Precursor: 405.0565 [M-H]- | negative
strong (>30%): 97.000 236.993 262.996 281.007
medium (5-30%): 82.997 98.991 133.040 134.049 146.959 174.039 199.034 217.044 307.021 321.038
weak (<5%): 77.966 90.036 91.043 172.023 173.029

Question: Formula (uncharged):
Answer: C16H17F3N2O3S2
Question: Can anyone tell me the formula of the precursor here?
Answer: C16H16F3N2O3S2-
Question: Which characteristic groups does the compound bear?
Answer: amide; aniline nitrogen; sulfonamide; benzene ring; thiophene; trifluoromethyl
Question: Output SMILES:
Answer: CCC(CC(F)(F)F)NC(=O)c1ccc(NS(=O)(=O)c2cccs2)cc1
Question: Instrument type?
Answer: Bruker timsTOF Pro 2
Question: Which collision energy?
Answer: 60 eV
Question: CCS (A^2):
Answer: 195.6
